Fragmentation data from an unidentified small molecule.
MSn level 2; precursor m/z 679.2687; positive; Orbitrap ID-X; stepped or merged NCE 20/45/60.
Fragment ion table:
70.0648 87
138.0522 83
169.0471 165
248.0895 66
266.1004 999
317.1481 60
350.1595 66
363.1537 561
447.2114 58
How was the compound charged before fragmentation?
[M+Na]+
Which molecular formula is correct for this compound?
C30H44N2O14
SMILES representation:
O=C(OCOC(=O)C1CCCN1C(=O)CCCCC(=O)N1CCCC1C(=O)OCOC(=O)OC1CCOCC1)OC1CCOCC1
Compound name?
amyloid P-IN-1
